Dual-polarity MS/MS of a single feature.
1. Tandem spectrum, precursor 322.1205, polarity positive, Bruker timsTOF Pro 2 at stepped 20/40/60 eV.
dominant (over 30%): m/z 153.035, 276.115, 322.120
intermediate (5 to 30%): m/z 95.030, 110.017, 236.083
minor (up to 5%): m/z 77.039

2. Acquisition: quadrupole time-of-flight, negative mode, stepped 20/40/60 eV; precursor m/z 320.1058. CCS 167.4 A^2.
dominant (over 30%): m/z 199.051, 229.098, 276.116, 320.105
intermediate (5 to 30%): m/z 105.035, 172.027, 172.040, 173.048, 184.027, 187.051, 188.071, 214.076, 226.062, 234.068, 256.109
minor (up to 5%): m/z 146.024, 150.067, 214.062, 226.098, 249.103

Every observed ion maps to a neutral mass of 321.1132 from 322.1205 as [M+H]+; 321.1131 from 320.1058 as [M-H]-.
1. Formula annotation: C15H16FN3O4
2. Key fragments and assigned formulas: from the [M-H]- precursor, 276.116 C14H15FN3O2-; 256.109 C14H14N3O2-; 234.068 C11H9FN3O2-; 199.051 C11H7N2O2-; 105.035 C7H5O-
3. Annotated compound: 2-[4-(2-fluoro-4-methoxybenzamido)-1H-pyrazol-1-yl]-2-methylpropanoic acid
4. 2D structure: c1nn(C(C)(C)C(=O)O)cc1NC(=O)c1ccc(OC)cc1F
